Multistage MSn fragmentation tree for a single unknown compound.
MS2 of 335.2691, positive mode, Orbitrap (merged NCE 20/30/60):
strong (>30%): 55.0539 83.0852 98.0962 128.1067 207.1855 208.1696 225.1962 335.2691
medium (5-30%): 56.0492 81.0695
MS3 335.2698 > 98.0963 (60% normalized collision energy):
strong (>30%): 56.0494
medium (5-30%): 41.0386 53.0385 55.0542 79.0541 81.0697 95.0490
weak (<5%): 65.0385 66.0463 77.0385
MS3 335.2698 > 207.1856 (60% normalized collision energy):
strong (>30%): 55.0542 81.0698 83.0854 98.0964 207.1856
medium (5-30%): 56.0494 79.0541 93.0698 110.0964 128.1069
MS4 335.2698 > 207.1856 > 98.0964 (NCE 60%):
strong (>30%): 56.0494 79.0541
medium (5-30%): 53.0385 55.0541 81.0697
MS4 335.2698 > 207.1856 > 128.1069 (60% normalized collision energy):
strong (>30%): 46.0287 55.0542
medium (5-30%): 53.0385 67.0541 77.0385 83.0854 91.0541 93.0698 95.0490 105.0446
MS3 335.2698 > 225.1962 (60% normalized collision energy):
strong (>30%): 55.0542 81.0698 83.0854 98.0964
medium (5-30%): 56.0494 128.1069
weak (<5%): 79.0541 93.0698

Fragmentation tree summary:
C20H35N2O2+ -(C14H23NO2)-> C6H12N+
C20H35N2O2+ -(C7H12O2)-> C13H23N2+ -(C7H11N)-> C6H12N+
C20H35N2O2+ -(C7H10O)-> C13H25N2O+
{"adduct": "[M+H]+", "formula": "C20H34N2O2", "name": "N-{2-[(cyclohexylcarbonyl)amino]cyclohexyl}cyclohexanecarboxamide", "smiles": "O=C(NC1CCCCC1NC(=O)C1CCCCC1)C1CCCCC1"}
